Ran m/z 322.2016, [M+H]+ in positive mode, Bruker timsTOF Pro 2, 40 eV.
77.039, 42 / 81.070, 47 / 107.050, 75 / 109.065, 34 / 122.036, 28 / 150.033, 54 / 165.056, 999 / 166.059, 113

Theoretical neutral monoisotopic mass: 321.1940. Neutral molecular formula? C18H27NO4. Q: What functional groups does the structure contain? amide; alcohol; methoxy; benzene ring. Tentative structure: COc1ccc(OC)c(C(=O)NCC(C)(O)C2CCCCC2)c1.
